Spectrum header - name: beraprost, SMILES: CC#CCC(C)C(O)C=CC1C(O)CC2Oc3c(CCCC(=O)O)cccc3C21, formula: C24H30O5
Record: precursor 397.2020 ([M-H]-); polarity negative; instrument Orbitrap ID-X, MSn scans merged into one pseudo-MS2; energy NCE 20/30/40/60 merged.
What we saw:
 mass/charge    Abundance   Annotation
--------------------------------------
     225.128          100     C16H17O-
     397.201           32    C24H29O5-
     317.190           30     C23H25O-
     287.128           23    C17H19O4-
     269.117           22    C17H17O3-
     196.089           17     C14H12O-
     243.138           14    C16H19O2-
     361.180           11    C24H25O3-
     182.073            9     C13H10O-
     246.089            8    C14H14O4-
     218.094            8    C13H14O3-
     146.073            6     C10H10O-
     197.096            5     C14H13O-
     379.190            4    C24H27O4-
     174.068            4    C11H10O2-
     251.107            4    C17H15O2-
     159.081            4     C11H11O-
     209.096            3     C15H13O-
     195.081            3     C14H11O-
     207.117            3      C16H15-
